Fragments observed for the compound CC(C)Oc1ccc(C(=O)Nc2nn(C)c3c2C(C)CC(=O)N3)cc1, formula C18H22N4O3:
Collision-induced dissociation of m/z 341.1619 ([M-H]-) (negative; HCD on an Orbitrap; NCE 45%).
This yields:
298.1072/100 297.0995/94 178.0855/30 254.0932/28 177.0777/27 341.1622/27
93.0340/23 108.0212/19 120.0211/17 41.9980/10 203.0568/9 283.0838/7
135.0320/7 148.0511/6 281.1040/5 105.0452/5 92.0265/5 150.0664/4
